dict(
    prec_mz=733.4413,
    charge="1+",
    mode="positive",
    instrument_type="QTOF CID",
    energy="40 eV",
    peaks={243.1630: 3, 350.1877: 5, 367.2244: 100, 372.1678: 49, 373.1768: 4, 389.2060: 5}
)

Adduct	[2M+H]+
Formula	C20H26N6O
Precursor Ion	C40H53N12O2+
Fragments	367.2244 C20H27N6O+
Groups	amide; primary amine; nitrile; pyridine; pyrazole
Smiles	CC1(C)Cc2c(cnn2-c2ccccn2)CN(C(=O)C(N)CCCC#N)C1
